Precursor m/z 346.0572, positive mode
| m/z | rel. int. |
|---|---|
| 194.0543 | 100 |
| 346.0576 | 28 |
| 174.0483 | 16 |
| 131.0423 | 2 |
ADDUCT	[M+H]+
FORMULA	C14H11ClF3N3O2
RDBE	9
GROUPS	amide; benzene ring; pyrazole; trifluoromethyl; aryl chloride
SMILES	Cn1nc(C(F)(F)F)cc1C(=O)NC1COc2c(Cl)cccc21
INSTRUMENT	Bruker timsTOF Pro 2
COLLISION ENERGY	20 eV
CCS	180.0
